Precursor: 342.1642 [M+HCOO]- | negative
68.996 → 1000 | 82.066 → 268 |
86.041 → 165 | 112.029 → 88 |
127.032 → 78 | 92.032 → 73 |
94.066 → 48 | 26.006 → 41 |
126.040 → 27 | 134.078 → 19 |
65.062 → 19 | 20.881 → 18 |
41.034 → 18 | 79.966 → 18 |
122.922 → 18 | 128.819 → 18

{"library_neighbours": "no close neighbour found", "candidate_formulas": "C17H25ClFN (+0.1 ppm), C12H22F3N3O2 (-1.4 ppm), C9H23N5O6 (+3.9 ppm), C10H24FN5O2S (+8.5 ppm), C14H23N3O4 (-9.6 ppm); 18 CHNOPSFCl formulas within 10 ppm", "formula": "C12H22F3N3O2", "smiles": "CCC(C)C(NC(=O)NC(C)C(=O)N(C)C)C(F)(F)F", "instrument": "Bruker timsTOF Pro 2", "collision_energy": "60 eV", "ccs": "172.2"}
